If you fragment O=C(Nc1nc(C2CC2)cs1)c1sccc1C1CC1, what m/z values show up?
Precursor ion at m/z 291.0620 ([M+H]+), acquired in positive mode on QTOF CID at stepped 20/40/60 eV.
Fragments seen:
77.039 12.7, 79.054 21.9, 97.011 3.1, 123.027 100.0, 125.023 5.2, 151.022 58.5, 153.019 3.1, 273.052 3.1, 291.063 32.9.
Ion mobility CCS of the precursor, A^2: 164.8
